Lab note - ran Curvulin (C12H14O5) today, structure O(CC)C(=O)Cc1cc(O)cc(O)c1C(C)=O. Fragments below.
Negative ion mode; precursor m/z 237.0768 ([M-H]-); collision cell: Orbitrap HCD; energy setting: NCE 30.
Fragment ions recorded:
237.0757:73 [C12H13O5-]  221.0445:7 [C11H9O5-]  195.0652:91 [C10H11O4-]  193.0859:47 [C11H13O3-]  191.0339:100 [C10H7O4-]  165.0547:4 [C9H9O3-]  151.0755:3 [C9H11O2-]  149.0235:19 [C8H5O3-]  147.0443:72 [C9H7O2-]  123.0444:10 [C7H7O2-]  121.0650:2 [C8H9O-]  105.0339:2 [C7H5O-]  103.0546:2 [C8H7-]
